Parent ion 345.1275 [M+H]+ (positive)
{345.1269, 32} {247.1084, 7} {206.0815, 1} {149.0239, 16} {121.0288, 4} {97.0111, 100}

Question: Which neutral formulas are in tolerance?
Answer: C14H23ClF2O5 (0.0 ppm), C18H20N2O3S (+2.2 ppm), C10H16N8O6 (+2.7 ppm), C15H19ClF2N4O (-3.8 ppm), C11H17FN8O2S (+6.7 ppm); 81 CHNOPSFCl formulas within 10 ppm
Question: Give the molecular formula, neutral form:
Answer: C18H20N2O3S
Question: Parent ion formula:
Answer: C18H21N2O3S+
Question: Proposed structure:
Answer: O=C(c1ccc2c(c1)OCO2)N1CCCN(Cc2cccs2)CC1
Question: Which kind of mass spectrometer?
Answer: Bruker timsTOF Pro 2
Question: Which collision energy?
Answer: 20/40/60 eV combined
Question: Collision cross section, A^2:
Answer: 179.1
